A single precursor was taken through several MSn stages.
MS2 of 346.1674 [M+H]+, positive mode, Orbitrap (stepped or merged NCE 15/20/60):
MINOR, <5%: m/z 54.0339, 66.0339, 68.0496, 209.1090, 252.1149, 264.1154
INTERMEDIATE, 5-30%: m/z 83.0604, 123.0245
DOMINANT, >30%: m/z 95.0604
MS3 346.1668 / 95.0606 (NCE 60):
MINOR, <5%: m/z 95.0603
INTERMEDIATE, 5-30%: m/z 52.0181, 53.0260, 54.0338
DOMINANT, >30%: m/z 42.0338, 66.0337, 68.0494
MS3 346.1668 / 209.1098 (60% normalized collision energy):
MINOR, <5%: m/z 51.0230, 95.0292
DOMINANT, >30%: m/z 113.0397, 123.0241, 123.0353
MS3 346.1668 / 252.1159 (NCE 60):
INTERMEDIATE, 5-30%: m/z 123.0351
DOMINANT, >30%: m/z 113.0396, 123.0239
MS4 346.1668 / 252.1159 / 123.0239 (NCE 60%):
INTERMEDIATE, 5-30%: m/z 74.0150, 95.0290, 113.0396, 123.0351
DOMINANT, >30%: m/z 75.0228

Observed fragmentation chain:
C17H21FN5O2+, minus C12H14FN3O2 gives C5H7N2+
C17H21FN5O2+, minus C6H7N3O gives C11H14FN2O+
C17H21FN5O2+, minus C5H6N2 gives C12H15FN3O2+, minus C5H11N3O gives C7H4FO+
Formula	C17H20FN5O2
Name	4-(3-fluorobenzoyl)-N-[(3-methyl-1H-pyrazol-4-yl)methyl]piperazine-1-carboxamide
Smiles	Cc1[nH]ncc1CNC(=O)N1CCN(C(=O)c2cccc(F)c2)CC1
